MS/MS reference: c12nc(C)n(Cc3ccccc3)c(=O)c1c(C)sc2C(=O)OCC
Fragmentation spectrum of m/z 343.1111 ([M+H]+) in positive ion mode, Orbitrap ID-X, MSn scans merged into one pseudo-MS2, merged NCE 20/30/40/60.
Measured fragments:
Intense, over 30%	91.054 [C7H7+] 297.069 [C16H13N2O2S+] 315.080 [C16H15N2O3S+]
Moderate, 5 to 30%	65.038 343.110 [C18H19N2O3S+]
